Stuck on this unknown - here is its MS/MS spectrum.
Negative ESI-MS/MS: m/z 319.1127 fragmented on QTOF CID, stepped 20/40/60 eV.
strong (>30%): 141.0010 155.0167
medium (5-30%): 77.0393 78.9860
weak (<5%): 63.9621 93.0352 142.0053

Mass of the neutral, [M-H]- basis: 319.1127 + 1.0073 = 320.1200 Da
Elemental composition C16H20N2O3S (+1.6 ppm, RDBE 8), picked from 55 formulas within 10 ppm.
With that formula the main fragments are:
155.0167 C7H7O2S-, loss of C9H12N2O
141.0010 C6H5O2S-, loss of C10H14N2O
93.0352 C6H5O-, loss of C10H14N2O2S
78.9860 CH3O2S-, loss of C15H16N2O
77.0393 C6H5-, loss of C10H14N2O3S
63.9621 O2S-, loss of C16H19N2O
Suggested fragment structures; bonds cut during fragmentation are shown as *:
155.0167 *CS(=O)(=O)c1ccccc1
141.0010 *S(=O)(=O)c1ccccc1
78.9860 *CS(*)(=O)=O
77.0393 *c1ccccc1
Final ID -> c1ccccc1S(=O)(=O)CC(CC)NC(=O)c1cccn1C | C16H20N2O3S
